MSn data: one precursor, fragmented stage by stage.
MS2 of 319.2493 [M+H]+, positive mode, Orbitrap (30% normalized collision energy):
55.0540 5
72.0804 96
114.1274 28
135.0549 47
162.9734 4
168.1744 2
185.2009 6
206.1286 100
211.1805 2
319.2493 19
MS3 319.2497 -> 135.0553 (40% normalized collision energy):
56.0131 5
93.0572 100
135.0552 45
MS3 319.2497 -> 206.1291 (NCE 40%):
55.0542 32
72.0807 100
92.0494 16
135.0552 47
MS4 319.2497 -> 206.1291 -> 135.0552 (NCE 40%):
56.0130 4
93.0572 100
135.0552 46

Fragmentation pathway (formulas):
C18H31N4O+ -(C11H24N2)-> C7H7N2O+
C18H31N4O+ -(C7H15N)-> C11H16N3O+ -(C4H9N)-> C7H7N2O+
formula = C18H30N4O
smiles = CC1CC(C)CN(C(C)(C)CNC(=O)NCc2cccnc2)C1
